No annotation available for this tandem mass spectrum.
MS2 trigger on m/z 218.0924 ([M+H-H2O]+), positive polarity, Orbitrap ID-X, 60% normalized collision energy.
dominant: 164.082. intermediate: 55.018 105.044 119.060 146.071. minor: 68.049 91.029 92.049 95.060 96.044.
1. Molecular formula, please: C11H13N3O3
2. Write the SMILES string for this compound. Cc1cc(=O)n(CCC(=O)O)c2nn(C)cc12
